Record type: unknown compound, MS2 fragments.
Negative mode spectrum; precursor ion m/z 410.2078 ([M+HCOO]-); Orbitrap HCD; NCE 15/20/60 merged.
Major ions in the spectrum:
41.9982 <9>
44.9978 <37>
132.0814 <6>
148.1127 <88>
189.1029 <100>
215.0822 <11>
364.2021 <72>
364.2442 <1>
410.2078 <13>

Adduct [M+HCOO]- -> M = 410.2078 - 44.9982 = 365.2096 Da
18 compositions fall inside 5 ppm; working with C22H27N3O2 (-2.0 ppm; RDBE 11).
Identify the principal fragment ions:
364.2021 C22H26N3O2-, loss of formic acid from the adduct (CH2O2)
215.0822 C12H11N2O2-, loss of C11H17NO2
189.1029 C11H13N2O-, loss of C12H15NO3
148.1127 C10H14N-, loss of C13H14N2O4
132.0814 C9H10N-, loss of C14H18N2O4
41.9982 CNO-, loss of C22H28N2O3; cyanate
Candidate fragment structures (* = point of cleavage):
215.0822 *C(=O)NCC1CC(=O)N(c2ccccc2)C1
189.1029 *NCC1CC(=O)N(c2ccccc2)C1
148.1127 *Nc1ccc(C(C)(C)C)cc1
The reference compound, CC(C)(C)c1ccc(NC(=O)NCC2CC(=O)N(c3ccccc3)C2)cc1, has the formula C22H27N3O2.
